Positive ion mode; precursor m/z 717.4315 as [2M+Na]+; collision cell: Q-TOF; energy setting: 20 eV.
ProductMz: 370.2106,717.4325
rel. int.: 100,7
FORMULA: C19H29N3O3
FRAGMENTS: 370.2106 C19H29N3NaO3+
